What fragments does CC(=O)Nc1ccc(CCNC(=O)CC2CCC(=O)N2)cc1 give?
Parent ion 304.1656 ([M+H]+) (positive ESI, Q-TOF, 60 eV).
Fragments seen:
strong (>30%): 120.0811
medium (5-30%): 77.0392 84.0450 93.0578 94.0654 103.0548 118.0654
weak (<5%): 93.0703
CCS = 164.7
